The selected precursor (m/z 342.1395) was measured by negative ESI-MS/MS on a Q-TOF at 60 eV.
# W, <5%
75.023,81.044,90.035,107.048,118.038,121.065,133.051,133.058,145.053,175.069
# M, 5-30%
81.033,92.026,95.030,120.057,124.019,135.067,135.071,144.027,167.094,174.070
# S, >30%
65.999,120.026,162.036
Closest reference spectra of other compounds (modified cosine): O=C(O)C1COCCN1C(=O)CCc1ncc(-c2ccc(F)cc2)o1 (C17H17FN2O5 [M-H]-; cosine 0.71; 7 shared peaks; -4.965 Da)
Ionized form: [M-H]-
Anyone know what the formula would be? C17H18FN5O2
What's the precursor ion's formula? C17H17FN5O2-
What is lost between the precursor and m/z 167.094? C10H6FNO
Enter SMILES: COC1CN(Cc2ncc(-c3cccc(F)c3)o2)CC1c1c[nH]nn1
